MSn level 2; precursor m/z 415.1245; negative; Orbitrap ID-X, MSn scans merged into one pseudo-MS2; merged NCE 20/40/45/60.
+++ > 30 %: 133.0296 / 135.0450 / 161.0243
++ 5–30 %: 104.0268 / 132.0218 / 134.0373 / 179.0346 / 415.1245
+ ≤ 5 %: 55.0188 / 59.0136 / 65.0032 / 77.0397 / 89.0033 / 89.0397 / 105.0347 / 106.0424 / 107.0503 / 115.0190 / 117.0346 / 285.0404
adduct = [M-H]-
formula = C18H24O11
diagnostic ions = 179.0346 = caffeate
groups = ester; phenol; alcohol; glycoside; benzene ring
smiles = O=C(C=Cc1ccc(O)c(O)c1)OCC(O)COC1OC(CO)C(O)C(O)C1O
name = Regaloside C
reported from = Lilium pardalinum, Lilium martagon and 3 more
